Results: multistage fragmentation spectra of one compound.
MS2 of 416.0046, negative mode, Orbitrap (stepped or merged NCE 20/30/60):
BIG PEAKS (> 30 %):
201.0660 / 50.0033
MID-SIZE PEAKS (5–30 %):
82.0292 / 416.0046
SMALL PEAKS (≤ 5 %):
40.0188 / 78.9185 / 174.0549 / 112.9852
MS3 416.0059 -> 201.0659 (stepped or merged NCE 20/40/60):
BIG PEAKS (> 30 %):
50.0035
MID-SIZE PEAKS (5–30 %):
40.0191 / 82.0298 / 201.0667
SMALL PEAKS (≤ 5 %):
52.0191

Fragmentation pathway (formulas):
C18H12BrFN3O3- -(C7H3BrFNO)-> C11H9N2O2-
ADDUCT	[M-H]-
FORMULA	C18H13BrFN3O3
SMILES	COc1cc(=O)n(-c2ccccc2)nc1C(=O)Nc1ccc(Br)cc1F
